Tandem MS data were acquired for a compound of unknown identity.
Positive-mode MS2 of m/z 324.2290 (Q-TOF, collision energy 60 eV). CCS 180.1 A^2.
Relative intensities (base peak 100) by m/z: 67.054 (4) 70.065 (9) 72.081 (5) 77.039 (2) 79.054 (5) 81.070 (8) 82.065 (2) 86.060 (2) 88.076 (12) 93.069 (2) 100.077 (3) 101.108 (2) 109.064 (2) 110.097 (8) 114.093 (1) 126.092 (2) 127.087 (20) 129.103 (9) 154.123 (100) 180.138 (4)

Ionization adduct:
[M+H]+
Give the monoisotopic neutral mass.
323.2209
Precursor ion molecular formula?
C17H30N3O3+
What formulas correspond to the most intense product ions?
154.123 C9H16NO+, 127.087 C6H11N2O+, 88.076 C4H10NO+
Formula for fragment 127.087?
C6H11N2O+
Which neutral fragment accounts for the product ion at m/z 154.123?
C8H14N2O2
Any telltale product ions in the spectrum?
100.077 = methylene-morpholinium
Assigned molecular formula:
C17H29N3O3
Calculate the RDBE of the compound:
5
Anyone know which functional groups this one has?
amide, lactam, tertiary amine, piperazine, morpholine
Any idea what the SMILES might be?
CC1CN(C(=O)CC2(N3CCOCC3)CCCC2)CC(=O)N1C
